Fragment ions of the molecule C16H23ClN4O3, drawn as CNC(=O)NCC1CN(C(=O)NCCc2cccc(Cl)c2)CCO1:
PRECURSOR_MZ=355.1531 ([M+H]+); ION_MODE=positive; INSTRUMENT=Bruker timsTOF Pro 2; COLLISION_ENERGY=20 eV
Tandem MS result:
strong (>30%): 324.1111 [C15H19ClN3O3+] 298.1323 [C14H21ClN3O2+] 143.0822 [C6H11N2O2+]
medium (5-30%): 355.1535 [C16H24ClN4O3+] 174.1244 [C7H16N3O2+] 117.1028 [C5H13N2O+]
